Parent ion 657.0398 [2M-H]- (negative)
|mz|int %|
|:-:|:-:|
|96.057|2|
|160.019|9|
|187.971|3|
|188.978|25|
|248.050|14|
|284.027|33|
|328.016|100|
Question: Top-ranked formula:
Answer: C12H12ClN3O4S
Question: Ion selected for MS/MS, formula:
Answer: C24H23Cl2N6O8S2-
Question: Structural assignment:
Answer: Cc1c(Cl)cc(S(=O)(=O)Nc2ccn(C)n2)cc1C(=O)O
Question: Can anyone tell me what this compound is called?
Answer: 3-chloro-2-methyl-5-[(1-methyl-1H-pyrazol-3-yl)sulfamoyl]benzoic acid
Question: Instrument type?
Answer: Bruker timsTOF Pro 2
Question: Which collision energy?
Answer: stepped 20/40/60 eV
Question: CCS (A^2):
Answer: 223.8
